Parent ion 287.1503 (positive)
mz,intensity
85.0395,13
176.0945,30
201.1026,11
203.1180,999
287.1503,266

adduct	[M+H]+
formula	C15H18N4O2
smiles	Cc1noc(C(C)Nc2ccc3c(c2)CCCC(=O)N3)n1
instrument	Orbitrap ID-X
collision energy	20% (normalized)
